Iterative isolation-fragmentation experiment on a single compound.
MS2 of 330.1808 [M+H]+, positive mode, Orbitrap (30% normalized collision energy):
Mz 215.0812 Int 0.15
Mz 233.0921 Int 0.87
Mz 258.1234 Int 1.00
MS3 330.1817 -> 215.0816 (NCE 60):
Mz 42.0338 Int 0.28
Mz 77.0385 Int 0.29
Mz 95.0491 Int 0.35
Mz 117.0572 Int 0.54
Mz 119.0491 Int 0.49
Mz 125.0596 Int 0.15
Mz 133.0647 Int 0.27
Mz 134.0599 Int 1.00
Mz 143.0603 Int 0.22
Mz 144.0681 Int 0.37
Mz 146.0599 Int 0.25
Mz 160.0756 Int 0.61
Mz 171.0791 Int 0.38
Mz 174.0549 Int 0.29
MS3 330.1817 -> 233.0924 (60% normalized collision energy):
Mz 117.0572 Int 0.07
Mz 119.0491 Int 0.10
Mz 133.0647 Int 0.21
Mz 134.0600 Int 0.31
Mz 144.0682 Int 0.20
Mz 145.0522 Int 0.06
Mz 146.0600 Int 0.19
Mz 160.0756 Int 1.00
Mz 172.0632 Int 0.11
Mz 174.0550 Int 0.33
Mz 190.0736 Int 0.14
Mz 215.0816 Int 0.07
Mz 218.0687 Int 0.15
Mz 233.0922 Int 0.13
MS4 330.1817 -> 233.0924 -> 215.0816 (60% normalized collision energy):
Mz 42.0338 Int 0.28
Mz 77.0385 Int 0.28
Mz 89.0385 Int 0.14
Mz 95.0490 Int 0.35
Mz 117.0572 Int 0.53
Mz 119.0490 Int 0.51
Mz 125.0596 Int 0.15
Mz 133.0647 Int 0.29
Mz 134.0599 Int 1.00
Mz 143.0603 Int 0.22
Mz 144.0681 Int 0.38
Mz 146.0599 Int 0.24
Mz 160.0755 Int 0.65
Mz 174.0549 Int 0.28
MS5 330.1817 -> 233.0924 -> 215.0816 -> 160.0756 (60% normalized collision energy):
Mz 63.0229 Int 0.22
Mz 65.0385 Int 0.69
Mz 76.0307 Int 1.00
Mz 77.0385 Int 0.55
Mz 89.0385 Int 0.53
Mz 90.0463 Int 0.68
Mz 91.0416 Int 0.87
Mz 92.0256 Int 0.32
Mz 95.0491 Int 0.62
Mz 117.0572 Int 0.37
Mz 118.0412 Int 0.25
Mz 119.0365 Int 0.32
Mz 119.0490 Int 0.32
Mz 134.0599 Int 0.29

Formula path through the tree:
C18H24N3O3+ -(C6H13NO)-> C12H11N2O2+
1. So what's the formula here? C18H23N3O3
2. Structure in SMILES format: COc1cccc(-c2nc(C(=O)N3CCOCC3(C)C)c(C)[nH]2)c1
